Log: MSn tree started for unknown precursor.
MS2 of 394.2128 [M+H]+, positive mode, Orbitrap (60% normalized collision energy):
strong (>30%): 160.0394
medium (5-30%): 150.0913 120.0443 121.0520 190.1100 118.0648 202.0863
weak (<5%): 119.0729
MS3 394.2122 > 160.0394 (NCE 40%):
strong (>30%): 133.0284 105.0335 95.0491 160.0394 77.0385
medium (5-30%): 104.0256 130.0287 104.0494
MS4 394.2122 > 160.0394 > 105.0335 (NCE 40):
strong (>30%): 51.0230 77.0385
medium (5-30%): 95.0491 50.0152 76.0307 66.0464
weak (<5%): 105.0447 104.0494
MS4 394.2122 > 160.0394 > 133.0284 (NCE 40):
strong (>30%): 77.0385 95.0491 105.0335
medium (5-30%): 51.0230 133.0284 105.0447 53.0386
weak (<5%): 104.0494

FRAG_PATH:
C23H28N3O3+ -(C14H22N2O)-> C9H6NO2+ -(C2HNO)-> C7H5O+
C23H28N3O3+ -(C14H22N2O)-> C9H6NO2+ -(CHN)-> C8H5O2+
1. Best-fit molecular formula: C23H27N3O3
2. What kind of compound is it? Diazinanes / Piperazines
3. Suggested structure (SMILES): COc1ccccc1N1CCN(CCCCN2C(=O)c3ccccc3C2=O)CC1
